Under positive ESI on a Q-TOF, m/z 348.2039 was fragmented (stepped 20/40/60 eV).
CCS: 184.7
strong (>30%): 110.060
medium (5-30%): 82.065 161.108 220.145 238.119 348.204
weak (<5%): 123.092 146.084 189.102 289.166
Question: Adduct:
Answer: [M+H]+
Question: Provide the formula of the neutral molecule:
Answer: C17H25N5O3
Question: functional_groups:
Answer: lactam; imide; urea; pyrazole
Question: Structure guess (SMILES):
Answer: Cc1c(C2C(CN3C(=O)NC(C)(C)C3=O)CC(=O)N2C)c(C)nn1C
